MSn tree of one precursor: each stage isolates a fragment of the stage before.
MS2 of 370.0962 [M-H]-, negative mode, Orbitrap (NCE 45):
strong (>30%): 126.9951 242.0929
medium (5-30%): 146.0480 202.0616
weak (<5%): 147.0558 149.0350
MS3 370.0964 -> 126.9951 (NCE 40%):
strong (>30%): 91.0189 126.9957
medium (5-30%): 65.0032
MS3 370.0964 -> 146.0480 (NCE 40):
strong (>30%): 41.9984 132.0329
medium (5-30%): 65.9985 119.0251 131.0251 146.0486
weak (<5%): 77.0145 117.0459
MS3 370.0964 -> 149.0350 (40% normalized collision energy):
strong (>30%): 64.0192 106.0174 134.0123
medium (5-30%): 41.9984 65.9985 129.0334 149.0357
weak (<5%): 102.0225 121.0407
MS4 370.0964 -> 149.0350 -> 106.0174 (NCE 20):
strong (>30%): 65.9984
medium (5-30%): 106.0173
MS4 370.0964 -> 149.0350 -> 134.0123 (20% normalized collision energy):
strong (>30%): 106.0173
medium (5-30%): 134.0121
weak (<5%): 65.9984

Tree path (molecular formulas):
C19H17ClN3O3- -(C13H13N3O2)-> C6H4ClO-
Formula: C19H18ClN3O3
Smiles: Cn1c(=O)[nH]c2cc(C(=O)N3CCC(Oc4ccccc4Cl)C3)ccc21
